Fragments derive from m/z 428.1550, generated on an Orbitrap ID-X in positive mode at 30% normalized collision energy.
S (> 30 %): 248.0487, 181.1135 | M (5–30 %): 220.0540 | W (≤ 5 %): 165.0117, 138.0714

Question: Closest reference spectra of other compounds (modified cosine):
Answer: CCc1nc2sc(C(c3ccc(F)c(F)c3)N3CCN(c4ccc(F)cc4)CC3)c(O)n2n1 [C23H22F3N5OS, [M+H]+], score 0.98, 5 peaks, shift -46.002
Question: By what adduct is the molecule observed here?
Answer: [M+H]+
Question: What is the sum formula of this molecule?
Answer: C21H22FN5O2S
Question: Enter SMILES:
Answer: CCc1nc2sc(C(c3ccco3)N3CCN(c4ccccc4F)CC3)c(O)n2n1
